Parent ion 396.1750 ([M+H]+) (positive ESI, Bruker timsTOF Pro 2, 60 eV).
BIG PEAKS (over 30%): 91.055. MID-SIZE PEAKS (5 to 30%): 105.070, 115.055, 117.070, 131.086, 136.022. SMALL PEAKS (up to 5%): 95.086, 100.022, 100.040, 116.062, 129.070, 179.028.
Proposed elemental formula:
C22H25N3O2S
Deduced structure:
CCC(c1ccccc1)C1CCCN1C(=O)CCc1nc(-c2cccs2)no1
